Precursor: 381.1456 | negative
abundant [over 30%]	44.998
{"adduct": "[M+HCOO]-", "candidate_formulas": "C20H20N2O3 (0.0 ppm), C13H26ClN4O2P (-2.4 ppm), C15H20F4N2O2 (+3.9 ppm), C17H27ClF2S (-4.8 ppm); 27 CHNOPSFCl formulas within 5 ppm", "formula": "C20H20N2O3", "smiles": "NC(=O)C1CCCN(C(=O)Cc2cc3c(ccc4ccccc43)o2)C1", "instrument": "Orbitrap ID-X", "collision_energy": "NCE 15/20/60 merged"}
